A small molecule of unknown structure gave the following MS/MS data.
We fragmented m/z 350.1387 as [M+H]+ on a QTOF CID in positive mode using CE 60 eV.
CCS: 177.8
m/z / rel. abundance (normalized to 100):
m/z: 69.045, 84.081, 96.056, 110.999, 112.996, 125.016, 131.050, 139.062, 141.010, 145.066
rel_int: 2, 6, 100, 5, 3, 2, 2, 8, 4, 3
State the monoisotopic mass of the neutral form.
349.1306
Which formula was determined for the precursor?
C16H21ClN5O2+
Determine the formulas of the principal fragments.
141.010 C7H6ClO+, 110.999 C6H4Cl+, 96.056 C4H6N3+, 84.081 C5H10N+
m/z 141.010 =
C7H6ClO+
The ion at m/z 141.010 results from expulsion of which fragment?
C9H15N5O
Signature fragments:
125.016 = chlorobenzyl; 84.081 = tetrahydropyridinium (piperidine type)
Which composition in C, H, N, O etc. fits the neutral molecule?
C16H20ClN5O2
Unsaturation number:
9
Which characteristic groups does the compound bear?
urea; benzene ring; piperidine; aryl chloride
Name:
4-(2-chlorophenoxy)-N-[(1-methyl-1H-1,2,4-triazol-5-yl)methyl]piperidine-1-carboxamide
Can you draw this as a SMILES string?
Cn1ncnc1CNC(=O)N1CCC(Oc2ccccc2Cl)CC1
